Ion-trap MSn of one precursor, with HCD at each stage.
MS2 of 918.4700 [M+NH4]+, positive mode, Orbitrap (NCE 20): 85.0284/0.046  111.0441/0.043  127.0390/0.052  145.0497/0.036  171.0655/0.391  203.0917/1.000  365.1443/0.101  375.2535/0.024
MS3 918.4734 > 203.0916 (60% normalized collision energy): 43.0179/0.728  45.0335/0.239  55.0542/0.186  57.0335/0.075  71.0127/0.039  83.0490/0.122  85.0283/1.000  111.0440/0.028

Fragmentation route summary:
C44H72NO19+ -(C35H57NO14)-> C9H15O5+
Deduce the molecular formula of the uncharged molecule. C44H68O19. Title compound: challenge-055. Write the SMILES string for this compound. OC1C(OCC2OC(OC3C(C)OC(OC4CCC5(C)C(CCC6C5CCC5(C)C(C7=CC(=O)OC7)C(OC(C)=O)CC65O)C4)CC3OC)C(O)C(O)C2O)OC(CO)C(O)C1O.
